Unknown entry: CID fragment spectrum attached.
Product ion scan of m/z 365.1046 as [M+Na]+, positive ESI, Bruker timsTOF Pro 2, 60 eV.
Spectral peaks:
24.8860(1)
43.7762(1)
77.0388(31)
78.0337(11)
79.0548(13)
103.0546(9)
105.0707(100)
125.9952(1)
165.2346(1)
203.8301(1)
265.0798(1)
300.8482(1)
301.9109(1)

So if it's [M+Na]+, the molecule itself is 365.1046 - 22.9892 = 342.1154 Da.
Accurate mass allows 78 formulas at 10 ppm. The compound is C17H18N4O2S (+1.0 ppm, 11 rings plus double bonds).
Annotated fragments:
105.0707 C8H9+, loss of C9H9N4NaO2S
103.0546 C8H7+, loss of C9H11N4NaO2S
79.0548 C6H7+, loss of C11H11N4NaO2S
78.0337 C5H4N+, loss of C12H14N3NaO2S
77.0388 C6H5+, loss of C11H13N4NaO2S; phenyl
These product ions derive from CCn1c(-c2ccccn2)nnc1S(=O)(=O)Cc1cccc(C)c1, molecular formula C17H18N4O2S.
